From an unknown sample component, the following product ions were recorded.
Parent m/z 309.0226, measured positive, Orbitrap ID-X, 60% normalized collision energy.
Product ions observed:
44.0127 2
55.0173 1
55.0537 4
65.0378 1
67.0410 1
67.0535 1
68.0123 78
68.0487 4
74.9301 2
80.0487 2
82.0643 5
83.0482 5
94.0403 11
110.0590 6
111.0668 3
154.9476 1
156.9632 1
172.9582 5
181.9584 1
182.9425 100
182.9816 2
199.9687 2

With [M+H]+ as the ion type, we get M = 309.0226 - 1.0073 = 308.0153.
Allowing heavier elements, C13H13BrN2O2 fits at -2.3 ppm (RDBE 8).
Peak-by-peak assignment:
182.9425 C7H4BrO+, loss of C6H10N2O
110.0590 C6H8NO+, loss of C7H6BrNO
94.0403 C6H6O+, loss of C7H8BrN2O
83.0482 C5H7O+, loss of C8H7BrN2O
82.0643 C5H8N+, loss of C8H6BrNO2
68.0487 C4H6N+, loss of C9H8BrNO2
68.0123 C3H2NO+, loss of C10H12BrNO
55.0537 C4H7+, loss of C9H7BrN2O2
The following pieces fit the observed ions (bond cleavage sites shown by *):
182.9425 *C(=O)c1ccccc1Br
110.0590 *NC1=CC(=O)CCC1
94.0403 *C1=CC(=O)CCC1
Pretty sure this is 2-bromo-N'-(3-oxo-1-cyclohexen-1-yl)benzohydrazide, C13H13BrN2O2, SMILES O=C1C=C(NNC(=O)c2ccccc2Br)CCC1.
